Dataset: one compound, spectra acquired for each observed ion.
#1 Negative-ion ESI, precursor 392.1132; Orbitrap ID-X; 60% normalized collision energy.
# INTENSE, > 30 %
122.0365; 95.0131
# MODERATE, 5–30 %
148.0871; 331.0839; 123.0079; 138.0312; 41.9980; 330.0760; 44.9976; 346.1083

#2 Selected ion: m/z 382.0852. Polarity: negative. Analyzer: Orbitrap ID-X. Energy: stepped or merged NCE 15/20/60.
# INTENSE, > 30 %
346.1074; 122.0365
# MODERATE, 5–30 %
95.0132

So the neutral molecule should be 347.1150 from 392.1132 as [M+HCOO]-; 347.1158 from 382.0852 as [M+Cl]-.
Formula: C21H17NO4
Fragments: from the [M+Cl]- precursor, 346.1074 C21H16NO4-
Smiles: COc1cc(OC)cc(C(=O)Nc2ccc3c(c2)oc2ccccc23)c1
